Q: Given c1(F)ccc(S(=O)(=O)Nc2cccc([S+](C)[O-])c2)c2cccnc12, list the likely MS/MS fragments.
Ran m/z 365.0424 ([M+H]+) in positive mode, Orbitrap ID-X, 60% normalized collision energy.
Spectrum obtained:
{"peak_list": [[147.0474,100],[123.0475,19],[140.0161,16,"C6H6NOS+"],[112.0211,6,"C5H6NS+"],[150.0346,5],[151.0424,2],[237.0821,2]]}
